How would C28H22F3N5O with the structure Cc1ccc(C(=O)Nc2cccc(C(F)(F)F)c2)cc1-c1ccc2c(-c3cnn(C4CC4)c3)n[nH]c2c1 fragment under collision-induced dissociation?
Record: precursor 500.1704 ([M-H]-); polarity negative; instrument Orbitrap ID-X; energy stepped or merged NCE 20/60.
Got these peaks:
strong (>30%): 500.1682 [C28H21F3N5O-]
medium (5-30%): 186.0165 160.0375 [C7H5F3N-]
weak (<5%): 166.0104 [C8H2F2NO-]
